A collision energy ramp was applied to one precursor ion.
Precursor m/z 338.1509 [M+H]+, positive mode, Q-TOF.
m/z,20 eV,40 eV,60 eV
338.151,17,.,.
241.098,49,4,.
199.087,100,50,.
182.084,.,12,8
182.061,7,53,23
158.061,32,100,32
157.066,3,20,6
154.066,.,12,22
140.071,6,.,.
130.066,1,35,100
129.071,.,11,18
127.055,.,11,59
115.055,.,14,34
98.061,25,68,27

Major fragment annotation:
241.098 C14H13N2O2+; 199.087 C12H11N2O+; 182.084 C12H10N2+; 157.066 C11H9O+; 129.071 C10H9+; 127.055 C10H7+; 115.055 C9H7+; 98.061 C5H8NO+
Assigned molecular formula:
C19H19N3O3
What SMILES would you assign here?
O=C1CCCC(Cc2nc(COc3ccc4ccccc4c3)no2)N1
Proper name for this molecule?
6-({3-[(naphthalen-2-yloxy)methyl]-1,2,4-oxadiazol-5-yl}methyl)piperidin-2-one
